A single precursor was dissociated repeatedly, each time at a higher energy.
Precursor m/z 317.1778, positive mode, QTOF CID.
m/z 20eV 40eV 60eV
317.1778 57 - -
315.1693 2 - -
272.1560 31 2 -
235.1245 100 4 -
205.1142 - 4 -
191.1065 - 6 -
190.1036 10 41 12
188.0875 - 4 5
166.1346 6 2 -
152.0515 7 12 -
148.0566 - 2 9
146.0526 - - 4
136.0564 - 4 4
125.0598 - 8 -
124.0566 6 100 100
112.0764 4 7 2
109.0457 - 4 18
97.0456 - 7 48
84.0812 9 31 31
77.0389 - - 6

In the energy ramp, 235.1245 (C13H16FN2O+) starts as the base peak and 124.0566 (C7H7FN+) ends as it.
Adduct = [M+H]+
Formula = C17H21FN4O
Smiles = Cc1cnn(CC2CCCN2C(C(N)=O)c2ccc(F)cc2)c1
